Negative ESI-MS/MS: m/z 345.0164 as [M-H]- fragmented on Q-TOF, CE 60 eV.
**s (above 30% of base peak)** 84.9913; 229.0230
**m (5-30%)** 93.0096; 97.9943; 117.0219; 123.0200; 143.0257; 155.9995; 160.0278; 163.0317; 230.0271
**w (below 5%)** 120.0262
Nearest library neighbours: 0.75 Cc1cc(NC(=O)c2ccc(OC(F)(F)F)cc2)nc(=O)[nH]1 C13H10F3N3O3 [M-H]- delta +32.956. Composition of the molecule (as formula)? C13H9F3N2O4S. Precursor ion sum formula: C13H8F3N2O4S-. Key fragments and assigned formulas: 155.9995 C5H4N2O2S-, 117.0219 C7H3NO-, 84.9913 CF3O-. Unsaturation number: 9. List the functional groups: ester, amide, methoxy, benzene ring, thiazole, trifluoromethyl. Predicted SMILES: COC(=O)c1cnc(NC(=O)c2ccc(OC(F)(F)F)cc2)s1.
